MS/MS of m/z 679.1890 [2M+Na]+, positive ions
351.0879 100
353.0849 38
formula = C15H18ClFN2O3
precursor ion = C30H36Cl2F2N4NaO6+
instrument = Bruker timsTOF Pro 2
collision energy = 20 eV
ccs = 247.8
